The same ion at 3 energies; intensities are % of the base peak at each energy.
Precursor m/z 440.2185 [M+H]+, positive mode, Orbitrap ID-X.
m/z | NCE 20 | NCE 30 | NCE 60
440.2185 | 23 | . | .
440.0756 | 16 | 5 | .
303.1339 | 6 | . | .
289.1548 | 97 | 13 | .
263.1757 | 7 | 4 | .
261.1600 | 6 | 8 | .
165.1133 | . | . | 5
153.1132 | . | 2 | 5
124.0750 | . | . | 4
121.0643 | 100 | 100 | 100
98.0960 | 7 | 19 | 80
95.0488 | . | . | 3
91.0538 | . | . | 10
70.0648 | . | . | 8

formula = C24H29N3O5
smiles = COc1cccc(CNC(=O)C2(C)CCCN(C(=O)Nc3ccc4c(c3)OCCO4)C2)c1
name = N1-(2,3-DIHYDRO-1,4-BENZODIOXIN-6-YL)-N3-[(3-METHOXYPHENYL)METHYL]-3-METHYLPIPERIDINE-1,3-DICARBOXAMIDE
